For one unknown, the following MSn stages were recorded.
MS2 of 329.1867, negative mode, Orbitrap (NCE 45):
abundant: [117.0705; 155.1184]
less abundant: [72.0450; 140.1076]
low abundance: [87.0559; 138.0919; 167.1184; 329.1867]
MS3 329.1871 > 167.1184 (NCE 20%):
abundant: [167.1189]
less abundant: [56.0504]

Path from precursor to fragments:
C19H25N2O3- -(C10H10O2)-> C9H15N2O-
adduct	[M-H]-
formula	C19H26N2O3
smiles	CC(C(=O)NC1CCCC1)N1CC(C(=O)O)C(c2ccccc2)C1
